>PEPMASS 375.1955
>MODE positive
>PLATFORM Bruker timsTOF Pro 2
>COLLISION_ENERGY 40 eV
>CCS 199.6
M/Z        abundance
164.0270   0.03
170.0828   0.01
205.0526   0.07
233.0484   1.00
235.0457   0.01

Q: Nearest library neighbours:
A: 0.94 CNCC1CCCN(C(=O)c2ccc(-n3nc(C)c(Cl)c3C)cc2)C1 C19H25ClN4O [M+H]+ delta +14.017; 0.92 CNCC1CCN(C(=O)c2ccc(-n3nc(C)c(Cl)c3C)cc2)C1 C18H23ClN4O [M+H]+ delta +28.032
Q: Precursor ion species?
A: [M+H]+
Q: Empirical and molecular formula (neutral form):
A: C20H27ClN4O
Q: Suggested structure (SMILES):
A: CCN(C)CC1CCN(C(=O)c2ccc(-n3nc(C)c(Cl)c3C)cc2)C1
Q: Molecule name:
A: ({1-[4-(4-chloro-3,5-dimethyl-1H-pyrazol-1-yl)benzoyl]pyrrolidin-3-yl}methyl)(ethyl)methylamine
